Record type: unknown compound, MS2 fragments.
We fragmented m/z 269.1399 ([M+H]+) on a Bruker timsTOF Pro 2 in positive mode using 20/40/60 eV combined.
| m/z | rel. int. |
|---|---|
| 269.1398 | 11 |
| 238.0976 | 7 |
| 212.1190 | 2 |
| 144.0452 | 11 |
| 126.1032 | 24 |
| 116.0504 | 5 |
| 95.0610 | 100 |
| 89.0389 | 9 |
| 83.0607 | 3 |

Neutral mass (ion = [M+H]+): 269.1399 - 1.0073 = 268.1326 Da.
Even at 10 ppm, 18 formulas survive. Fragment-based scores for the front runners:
C15H16N4O +0.8 ppm, 100%
C12H17FN4O2 -3.5 ppm, 100%
C13H21N2O2P -5.4 ppm, 93%
C8H13FN10 +6.5 ppm, 93%
Equal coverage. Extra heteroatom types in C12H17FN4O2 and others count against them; C15H16N4O stands (+0.8 ppm, RDBE 10).
Assigned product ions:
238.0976 C14H12N3O+, loss of methylamine (CH5N)
144.0452 C9H6NO+, loss of C6H11N3
126.1032 C6H12N3+, loss of C9H5NO
116.0504 C8H6N+, loss of C7H11N3O
95.0610 C5H7N2+, loss of C10H10N2O
Substructure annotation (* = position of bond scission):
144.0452 *C(=O)c1cc2ccccc2[nH]1
126.1032 *N(C)Cc1nccn1C
116.0504 *c1cc2ccccc2[nH]1
95.0610 *Cc1nccn1C
Confirmed: n1ccn(C)c1CN(C)C(=O)c1cc2ccccc2[nH]1 (C15H16N4O).
